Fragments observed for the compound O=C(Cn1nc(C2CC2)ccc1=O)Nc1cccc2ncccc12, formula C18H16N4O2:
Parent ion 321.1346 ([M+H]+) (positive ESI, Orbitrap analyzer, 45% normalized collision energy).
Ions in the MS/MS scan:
low abundance, up to 5%: 121.052 / 157.075
less abundant, 5 to 30%: 91.054 / 171.055 / 177.066 / 185.071
abundant, over 30%: 145.076 / 149.070
